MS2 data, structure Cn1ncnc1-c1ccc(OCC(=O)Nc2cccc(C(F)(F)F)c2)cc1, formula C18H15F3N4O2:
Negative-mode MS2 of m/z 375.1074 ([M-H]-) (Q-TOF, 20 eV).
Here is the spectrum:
  Mz 161.022 Int 84
  Mz 174.067 Int 466
  Mz 214.063 Int 20
  Mz 317.101 Int 651
  Mz 375.107 Int 1000
